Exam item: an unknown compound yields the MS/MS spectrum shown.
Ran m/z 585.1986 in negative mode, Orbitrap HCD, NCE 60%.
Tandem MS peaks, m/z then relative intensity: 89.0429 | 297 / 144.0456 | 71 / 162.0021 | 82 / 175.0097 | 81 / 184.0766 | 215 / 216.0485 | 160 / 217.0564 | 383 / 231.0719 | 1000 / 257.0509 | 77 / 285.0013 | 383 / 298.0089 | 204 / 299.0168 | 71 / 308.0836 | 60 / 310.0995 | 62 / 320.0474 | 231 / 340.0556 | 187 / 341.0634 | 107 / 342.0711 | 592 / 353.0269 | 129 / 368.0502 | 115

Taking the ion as [M-H]-, the neutral mass is 585.1986 + 1.0073 = 586.2059 Da.
Accurate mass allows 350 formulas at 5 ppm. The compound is C34H35ClN2O3S (+0.3 ppm, 18 rings plus double bonds).
Peak-by-peak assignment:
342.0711 C19H17ClNOS-, loss of C15H17NO2
340.0556 C19H15ClNOS-, loss of C15H19NO2
310.0995 C19H17ClNO-, loss of C15H17NO2S
308.0836 C19H15ClNO-, loss of C15H19NO2S
89.0429 C4H9S-, loss of C30H25ClN2O3
Substructures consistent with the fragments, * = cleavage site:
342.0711 *Oc1ccc2c(c1)c(SC(C)(C)C)c(*)n2Cc1ccc(Cl)cc1
340.0556 *Oc1ccc2c(c1)c(SC(C)(C)C)c(*)n2Cc1ccc(Cl)cc1
89.0429 *SC(C)(C)C
What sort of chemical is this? Organoheterocyclic compounds / Quinolines and derivatives
On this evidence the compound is Quiflapon (C34H35ClN2O3S), SMILES CC(C)(C)Sc1c(CC(C)(C)C(=O)O)n(Cc2ccc(Cl)cc2)c2ccc(OCc3ccc4ccccc4n3)cc12.
